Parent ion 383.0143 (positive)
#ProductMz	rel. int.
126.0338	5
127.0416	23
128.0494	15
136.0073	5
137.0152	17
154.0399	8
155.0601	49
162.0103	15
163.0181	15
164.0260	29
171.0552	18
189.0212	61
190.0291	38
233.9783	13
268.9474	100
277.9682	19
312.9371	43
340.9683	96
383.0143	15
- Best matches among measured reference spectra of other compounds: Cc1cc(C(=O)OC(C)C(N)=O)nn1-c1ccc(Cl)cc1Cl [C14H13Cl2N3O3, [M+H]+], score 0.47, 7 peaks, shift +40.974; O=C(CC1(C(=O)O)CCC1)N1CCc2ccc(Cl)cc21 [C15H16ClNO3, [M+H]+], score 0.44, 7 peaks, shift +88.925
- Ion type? [M+H-H2O]+
- MONOISOTOPIC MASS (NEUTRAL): 400.0189
- So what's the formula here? C16H18BrClN2O3
- Calculated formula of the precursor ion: C16H17BrClN2O2+
- Suggested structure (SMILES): CCOC(=O)c1nc(Br)n(C(C)C)c1C(O)c1ccc(Cl)cc1
- MS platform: Orbitrap ID-X, MSn scans merged into one pseudo-MS2
- Which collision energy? merged NCE 20/30/40/60
